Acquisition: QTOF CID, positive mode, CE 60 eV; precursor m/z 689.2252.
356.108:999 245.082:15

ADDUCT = [2M+Na]+
FORMULA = C18H17F2NO3
